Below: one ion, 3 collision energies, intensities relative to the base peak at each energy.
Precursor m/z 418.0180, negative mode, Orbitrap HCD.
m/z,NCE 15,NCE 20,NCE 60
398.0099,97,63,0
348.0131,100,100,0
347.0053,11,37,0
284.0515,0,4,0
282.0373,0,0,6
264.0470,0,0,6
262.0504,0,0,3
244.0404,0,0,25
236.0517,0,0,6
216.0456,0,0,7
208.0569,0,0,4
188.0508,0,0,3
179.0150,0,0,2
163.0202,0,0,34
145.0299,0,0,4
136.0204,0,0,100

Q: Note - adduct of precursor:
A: [M-H]-
Q: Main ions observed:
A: 398.0099 C17H8F4NO4S-; 163.0202 C9H4FO2-; 136.0204 C7H3FNO-
Q: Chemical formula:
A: C17H10F5NO4S
Q: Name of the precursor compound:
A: (Rac)-PT2399
Q: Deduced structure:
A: N#Cc1cc(F)cc(Oc2ccc(S(=O)(=O)C(F)F)c3c2CC(F)(F)C3O)c1
